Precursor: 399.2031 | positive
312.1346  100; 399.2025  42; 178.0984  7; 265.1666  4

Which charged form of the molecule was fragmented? [M+H]+
Candidate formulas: C21H26N4O4 (+1.1 ppm), C18H30ClF3N2O2 (+2.6 ppm), C14H28F6N4S (+4.9 ppm), C20H29F2N2O2P (+5.9 ppm); 87 CHNOPSFCl formulas within 10 ppm
Which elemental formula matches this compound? C21H26N4O4
Major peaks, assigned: 312.1346 C17H18N3O3+; 265.1666 C13H21N4O2+; 178.0984 C9H12N3O+
Losses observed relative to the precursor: C4H9NO (morpholine) to 312.1346
Which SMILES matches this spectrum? Cc1cccc(C(=O)NCC2CCn3ncc(C(=O)N4CCOCC4)c3C2)c1O
Which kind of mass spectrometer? Bruker timsTOF Pro 2
Collision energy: 20 eV
CCS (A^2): 193.3
